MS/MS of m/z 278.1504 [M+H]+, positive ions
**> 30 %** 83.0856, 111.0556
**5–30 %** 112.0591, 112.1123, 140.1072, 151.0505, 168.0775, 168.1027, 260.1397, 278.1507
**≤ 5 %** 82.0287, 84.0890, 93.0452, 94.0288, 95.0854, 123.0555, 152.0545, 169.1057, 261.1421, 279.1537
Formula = C14H19N3O3
Smiles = O=C(CNC(=O)C1CCCCC1)Nc1ncccc1O
Name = 2-(cyclohexylformamido)-N-(3-hydroxypyridin-2-yl)acetamide
Instrument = Bruker timsTOF Pro 2
Collision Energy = stepped 20/40/60 eV
Ccs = 167.8
